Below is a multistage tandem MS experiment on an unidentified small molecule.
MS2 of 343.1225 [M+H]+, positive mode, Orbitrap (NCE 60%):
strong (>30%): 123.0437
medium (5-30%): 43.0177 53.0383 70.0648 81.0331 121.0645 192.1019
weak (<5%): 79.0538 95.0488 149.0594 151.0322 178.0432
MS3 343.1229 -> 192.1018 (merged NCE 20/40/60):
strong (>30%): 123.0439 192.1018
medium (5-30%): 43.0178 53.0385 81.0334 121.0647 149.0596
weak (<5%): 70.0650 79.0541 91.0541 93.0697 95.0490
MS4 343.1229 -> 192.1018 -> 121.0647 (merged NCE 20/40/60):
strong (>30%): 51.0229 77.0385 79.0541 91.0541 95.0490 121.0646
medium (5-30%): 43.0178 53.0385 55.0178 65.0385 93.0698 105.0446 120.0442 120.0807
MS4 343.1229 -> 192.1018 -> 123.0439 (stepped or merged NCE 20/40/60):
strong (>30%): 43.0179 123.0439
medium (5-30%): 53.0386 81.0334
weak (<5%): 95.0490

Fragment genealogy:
C17H19N4O2S+ -(C6H5N3S)-> C11H14NO2+ -(C4H7N)-> C7H7O2+
Molecular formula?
C17H18N4O2S
In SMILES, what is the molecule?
c1(N2CCN(C(=O)c3cc(C)oc3C)CC2)ncnc2ccsc12
